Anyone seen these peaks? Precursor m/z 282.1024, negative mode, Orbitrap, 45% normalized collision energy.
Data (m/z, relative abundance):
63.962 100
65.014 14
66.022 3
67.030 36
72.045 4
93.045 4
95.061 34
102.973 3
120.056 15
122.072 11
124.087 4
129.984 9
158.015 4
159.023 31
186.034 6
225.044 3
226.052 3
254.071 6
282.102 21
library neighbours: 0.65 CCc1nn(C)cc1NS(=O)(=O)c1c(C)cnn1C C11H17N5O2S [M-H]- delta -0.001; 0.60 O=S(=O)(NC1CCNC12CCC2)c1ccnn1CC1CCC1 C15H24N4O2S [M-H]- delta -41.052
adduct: [M-H]-
neutral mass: 283.1103
formula: C11H17N5O2S
fragments: 95.061 C5H7N2-, 67.030 C3H3N2-, 63.962 O2S-
smiles: CCn1cc(S(=O)(=O)Nc2c(C)c(C)nn2C)cn1
